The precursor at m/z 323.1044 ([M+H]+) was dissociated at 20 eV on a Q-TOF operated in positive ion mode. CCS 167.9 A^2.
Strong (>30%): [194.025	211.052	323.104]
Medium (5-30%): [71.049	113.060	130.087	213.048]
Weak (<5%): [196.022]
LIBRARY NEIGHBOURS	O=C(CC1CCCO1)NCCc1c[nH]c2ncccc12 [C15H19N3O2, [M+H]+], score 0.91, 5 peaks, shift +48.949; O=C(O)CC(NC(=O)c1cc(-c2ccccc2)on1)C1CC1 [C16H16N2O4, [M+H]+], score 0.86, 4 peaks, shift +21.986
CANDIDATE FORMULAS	C13H17F3N2O2S (+2.6 ppm), C14H20ClFO5 (-3.7 ppm), C16H16F2N2OS (+6.2 ppm), C12H15N6O3P (+8.7 ppm), C8H20FN2O8P (+9.3 ppm); 68 CHNOPSFCl formulas within 10 ppm
FORMULA	C13H17F3N2O2S
PRECURSOR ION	C13H18F3N2O2S+
SMILES	CCC(NC(=O)CC1CCCO1)c1nc(C(F)(F)F)cs1
